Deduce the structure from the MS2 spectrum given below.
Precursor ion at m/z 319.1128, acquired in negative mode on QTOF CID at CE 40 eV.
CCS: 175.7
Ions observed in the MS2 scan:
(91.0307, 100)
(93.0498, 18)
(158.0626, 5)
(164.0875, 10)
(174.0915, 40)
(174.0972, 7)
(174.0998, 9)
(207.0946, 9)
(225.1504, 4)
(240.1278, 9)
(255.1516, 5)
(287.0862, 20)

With [M-H]- as the ion type, we get M = 319.1128 + 1.0073 = 320.1201.
Candidates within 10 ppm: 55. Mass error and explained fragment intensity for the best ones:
C13H21FN2O4S -1.7 ppm, 98%
C16H20N2O3S +1.9 ppm, 100%
C10H21N6O2PS +5.1 ppm, 98%
Assigned: C16H20N2O3S; ppm error +1.9; rings + double bonds 8.
The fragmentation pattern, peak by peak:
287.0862 C15H15N2O2S-, loss of methanol (CH4O)
91.0307 C5H3N2-, loss of C11H16O3S
Possible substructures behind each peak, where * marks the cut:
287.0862 *c1ccc(C(C)(C)C)cc1S(=O)(=O)Nc1ccccn1
91.0307 *Nc1ccccn1
Note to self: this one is COc1ccc(C(C)(C)C)cc1S(=O)(=O)Nc1ccccn1, C16H20N2O3S.
